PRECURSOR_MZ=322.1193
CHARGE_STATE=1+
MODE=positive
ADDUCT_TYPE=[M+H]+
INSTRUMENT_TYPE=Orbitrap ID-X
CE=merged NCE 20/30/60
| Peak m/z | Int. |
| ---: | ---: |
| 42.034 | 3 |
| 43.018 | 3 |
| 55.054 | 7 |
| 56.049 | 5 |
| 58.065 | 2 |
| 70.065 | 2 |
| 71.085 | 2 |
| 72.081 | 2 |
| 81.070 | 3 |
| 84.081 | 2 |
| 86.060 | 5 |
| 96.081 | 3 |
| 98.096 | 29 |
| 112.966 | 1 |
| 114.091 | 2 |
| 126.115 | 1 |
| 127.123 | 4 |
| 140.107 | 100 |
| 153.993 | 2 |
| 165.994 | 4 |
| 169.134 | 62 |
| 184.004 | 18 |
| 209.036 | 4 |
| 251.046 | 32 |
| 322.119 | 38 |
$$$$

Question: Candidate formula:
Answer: C13H18F3N3OS
Question: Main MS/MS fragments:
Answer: 251.046 C9H10F3N2OS+, 169.134 C9H17N2O+, 140.107 C8H14NO+
Question: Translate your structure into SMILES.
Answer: CC(=O)N1CCN(Cc2ncc(C(F)(F)F)s2)C(C)(C)C1
